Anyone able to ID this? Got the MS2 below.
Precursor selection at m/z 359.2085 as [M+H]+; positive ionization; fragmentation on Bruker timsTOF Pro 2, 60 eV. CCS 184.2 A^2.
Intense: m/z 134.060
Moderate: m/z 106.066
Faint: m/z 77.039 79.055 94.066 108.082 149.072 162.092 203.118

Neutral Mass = 358.2005
Precursor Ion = C19H27N4O3+
Formula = C19H26N4O3
Rdbe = 9
Groups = amide; pyrazole
Smiles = N(C(=O)c1ccn(C)c1C1CCC1)C1COCC1Oc1cnn(CC)c1
